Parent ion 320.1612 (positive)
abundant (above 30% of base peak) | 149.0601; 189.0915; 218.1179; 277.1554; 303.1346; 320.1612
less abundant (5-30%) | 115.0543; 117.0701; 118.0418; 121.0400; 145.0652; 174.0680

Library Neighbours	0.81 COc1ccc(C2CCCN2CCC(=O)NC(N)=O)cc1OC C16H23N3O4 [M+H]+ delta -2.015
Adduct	[M+H]+
Neutral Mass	319.1532
Formula	C16H21N3O4
Fragments	303.1346 C16H19N2O4+; 189.0915 C12H13O2+; 149.0601 C9H9O2+
Smiles	NC(=O)NC(=O)CCN1CCCC1c1cccc2c1OCCO2
Instrument	Bruker timsTOF Pro 2
Collision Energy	stepped 20/40/60 eV
Ccs	171.3
